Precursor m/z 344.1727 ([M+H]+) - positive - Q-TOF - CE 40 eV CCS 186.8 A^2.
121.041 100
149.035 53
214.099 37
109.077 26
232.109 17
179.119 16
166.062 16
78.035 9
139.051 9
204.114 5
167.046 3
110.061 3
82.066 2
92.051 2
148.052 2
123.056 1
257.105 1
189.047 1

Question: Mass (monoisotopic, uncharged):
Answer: 343.1644
Question: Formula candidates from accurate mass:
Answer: C17H21N5O3 (+2.9 ppm), C12H27F2N5S2 (-6.3 ppm), C12H30ClN5S2 (+6.7 ppm), C17H24ClF2N3 (+8.0 ppm); 42 CHNOPSFCl formulas within 10 ppm
Question: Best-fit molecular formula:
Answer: C17H21N5O3
Question: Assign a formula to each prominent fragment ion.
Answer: 232.109 C12H14N3O2+, 214.099 C12H12N3O+, 149.035 C7H5N2O2+, 121.041 C6H5N2O+, 109.077 C6H9N2+
Question: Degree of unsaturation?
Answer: 10
Question: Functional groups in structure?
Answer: amide; pyridine
Question: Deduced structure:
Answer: CC(C)c1nc(C2(NC(=O)c3ccc(C(N)=O)cn3)CCCC2)no1
